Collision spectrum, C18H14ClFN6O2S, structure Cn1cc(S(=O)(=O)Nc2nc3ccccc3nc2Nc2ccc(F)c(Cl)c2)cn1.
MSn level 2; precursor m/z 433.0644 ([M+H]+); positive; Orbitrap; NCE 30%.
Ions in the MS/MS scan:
strong (>30%): 252.080 287.049 288.057 369.021
medium (5-30%): 83.060 145.006 289.065 351.010 433.064
weak (<5%): 251.073 286.042
